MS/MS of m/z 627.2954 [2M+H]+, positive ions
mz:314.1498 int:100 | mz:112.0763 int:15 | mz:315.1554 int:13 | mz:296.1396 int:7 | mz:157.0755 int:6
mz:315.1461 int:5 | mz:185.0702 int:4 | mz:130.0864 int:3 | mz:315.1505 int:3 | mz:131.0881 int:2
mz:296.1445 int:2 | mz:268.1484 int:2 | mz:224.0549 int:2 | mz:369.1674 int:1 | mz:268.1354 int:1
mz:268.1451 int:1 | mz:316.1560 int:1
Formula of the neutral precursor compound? C17H19N3O3
Elemental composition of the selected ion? C34H39N6O6+
Interpreted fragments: 314.1498 C17H20N3O3+, 296.1396 C17H18N3O2+, 185.0702 C11H9N2O+, 157.0755 C10H9N2+, 112.0763 C6H10NO+
SMILES: O=C(O)C1CCN(C(=O)Cc2ccc(-n3cccn3)cc2)CC1
Instrument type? Bruker timsTOF Pro 2
CE: 40 eV
CCS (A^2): 235.0
